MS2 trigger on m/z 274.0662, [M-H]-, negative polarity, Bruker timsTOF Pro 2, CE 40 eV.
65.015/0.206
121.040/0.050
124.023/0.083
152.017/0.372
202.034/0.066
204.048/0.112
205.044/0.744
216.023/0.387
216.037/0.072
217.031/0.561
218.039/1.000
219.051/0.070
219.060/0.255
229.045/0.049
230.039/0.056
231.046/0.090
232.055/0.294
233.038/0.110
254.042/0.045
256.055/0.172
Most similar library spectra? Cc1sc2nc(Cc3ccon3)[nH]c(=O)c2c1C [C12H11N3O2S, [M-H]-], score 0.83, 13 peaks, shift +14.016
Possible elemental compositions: C7H12F3N3O5 (+2.1 ppm), C13H13N3O2S (+2.3 ppm), C10H11F6NO (-3.7 ppm), C12H15ClFNO3 (+3.7 ppm), C11H15FNO4P (+4.4 ppm); 34 CHNOPSFCl formulas within 10 ppm
Which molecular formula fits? C13H13N3O2S
Which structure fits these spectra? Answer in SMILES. Cc1cc(Cc2nc3sc(C)c(C)c3c(=O)[nH]2)no1
